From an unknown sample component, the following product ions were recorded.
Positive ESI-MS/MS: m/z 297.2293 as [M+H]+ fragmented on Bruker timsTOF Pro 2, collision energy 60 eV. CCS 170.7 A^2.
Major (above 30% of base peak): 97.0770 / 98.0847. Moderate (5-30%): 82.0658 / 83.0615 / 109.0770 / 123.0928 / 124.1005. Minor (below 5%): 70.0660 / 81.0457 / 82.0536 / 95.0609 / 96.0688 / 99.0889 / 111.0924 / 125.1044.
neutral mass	296.2212
precursor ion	C15H29N4O2+
formula	C15H28N4O2
rdbe	4
smiles	COC(CC(C)C)CN1CCN(C)C(c2nc(C)no2)C1
